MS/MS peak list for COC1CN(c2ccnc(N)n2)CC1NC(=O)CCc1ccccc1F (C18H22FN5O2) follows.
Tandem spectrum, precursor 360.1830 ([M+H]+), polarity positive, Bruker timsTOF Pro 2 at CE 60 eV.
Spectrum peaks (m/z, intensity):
idx,Ion m/z,abundance (%),label
1,77.039,7,
2,81.045,7,
3,92.050,7,
4,94.041,22,
5,95.048,11,
6,103.055,34,
7,108.056,9,
8,109.046,55,
9,110.065,10,
10,111.068,8,
11,117.045,8,
12,123.064,54,C5H7N4+
13,134.065,16,
14,135.067,48,
15,144.056,33,
16,153.078,6,
17,161.083,100,
18,163.097,9,
19,193.109,9,
20,210.136,5,
Collision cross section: 186.9
